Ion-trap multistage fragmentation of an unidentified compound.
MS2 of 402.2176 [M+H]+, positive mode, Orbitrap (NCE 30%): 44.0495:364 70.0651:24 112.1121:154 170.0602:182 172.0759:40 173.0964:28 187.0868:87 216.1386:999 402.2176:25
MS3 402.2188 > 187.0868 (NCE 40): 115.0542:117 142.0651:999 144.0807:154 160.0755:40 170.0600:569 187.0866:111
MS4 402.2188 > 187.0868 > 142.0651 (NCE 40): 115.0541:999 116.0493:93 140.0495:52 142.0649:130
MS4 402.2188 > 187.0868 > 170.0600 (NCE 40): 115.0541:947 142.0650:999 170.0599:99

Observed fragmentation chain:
C25H28N3O2+ -(C14H17NO)-> C11H11N2O+ -(CH3NO)-> C10H8N+
C25H28N3O2+ -(C14H17NO)-> C11H11N2O+ -(H3N)-> C11H8NO+
{"formula": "C25H27N3O2", "smiles": "Cc1nc2ccccc2cc1C(=O)NC1CC2(CCN(C)CC2)Oc2ccccc21"}
